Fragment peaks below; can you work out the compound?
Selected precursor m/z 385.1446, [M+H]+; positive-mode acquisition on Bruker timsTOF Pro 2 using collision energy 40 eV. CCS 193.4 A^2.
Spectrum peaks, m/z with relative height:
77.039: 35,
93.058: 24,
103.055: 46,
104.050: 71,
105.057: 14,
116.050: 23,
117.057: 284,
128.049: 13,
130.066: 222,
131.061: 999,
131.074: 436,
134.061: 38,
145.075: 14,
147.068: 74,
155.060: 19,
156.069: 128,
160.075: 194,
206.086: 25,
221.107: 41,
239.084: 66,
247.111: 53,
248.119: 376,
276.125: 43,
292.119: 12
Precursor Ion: C18H21N6O2S+
Formula: C18H20N6O2S
Smiles: CN(C)S(=O)(=O)c1ccc2c(c1)CCN2Cc1nnnn1-c1ccccc1
Name: N,N-dimethyl-1-[(1-phenyl-1H-1,2,3,4-tetrazol-5-yl)methyl]-2,3-dihydro-1H-indole-5-sulfonamide
